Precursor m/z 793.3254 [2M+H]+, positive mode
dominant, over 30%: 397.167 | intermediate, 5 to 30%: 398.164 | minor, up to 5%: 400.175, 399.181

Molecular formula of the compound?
C24H20N4O2
For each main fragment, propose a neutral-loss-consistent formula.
397.167 C24H21N4O2+
Instrument:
Bruker timsTOF Pro 2
Energy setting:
20 eV
Collision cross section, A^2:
264.7
